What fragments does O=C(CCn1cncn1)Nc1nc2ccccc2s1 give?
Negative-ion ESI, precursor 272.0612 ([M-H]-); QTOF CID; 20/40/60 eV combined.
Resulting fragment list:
              mass/charge    relative abundance [%]                       Ion
-----------------------------------------------------------------------------
                   68.026                       100                   C2H2N3-
                  148.010                         4                  C7H4N2S-
                  149.018                        75                  C7H5N2S-
                  203.029                        95                C10H7N2OS-
                  272.061                        62               C12H10N5OS-
CCS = 161.3
